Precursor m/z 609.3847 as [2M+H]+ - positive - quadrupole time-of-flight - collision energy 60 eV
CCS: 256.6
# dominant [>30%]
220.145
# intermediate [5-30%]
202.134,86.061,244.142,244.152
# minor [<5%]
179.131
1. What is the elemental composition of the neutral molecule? C16H24N4O2
2. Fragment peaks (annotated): 244.142 C14H18N3O+; 220.145 C12H18N3O+; 202.134 C12H16N3+; 86.061 C4H8NO+
3. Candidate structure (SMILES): O=C(CC1COCCN1)Nc1cc(C2CC3CCC2C3)[nH]n1
